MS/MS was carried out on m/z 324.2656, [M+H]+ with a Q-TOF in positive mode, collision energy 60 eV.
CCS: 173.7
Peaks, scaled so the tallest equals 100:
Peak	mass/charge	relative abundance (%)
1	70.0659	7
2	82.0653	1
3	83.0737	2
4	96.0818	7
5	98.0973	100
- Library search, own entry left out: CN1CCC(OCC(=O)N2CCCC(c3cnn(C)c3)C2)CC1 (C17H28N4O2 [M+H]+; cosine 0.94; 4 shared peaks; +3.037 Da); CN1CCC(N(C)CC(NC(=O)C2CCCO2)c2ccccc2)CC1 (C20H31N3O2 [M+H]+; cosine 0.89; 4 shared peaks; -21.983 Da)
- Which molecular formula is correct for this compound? C18H33N3O2
- Can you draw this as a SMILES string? CN1CCCC(N2CCN(C(=O)CC3(O)CCCCC3)CC2)C1
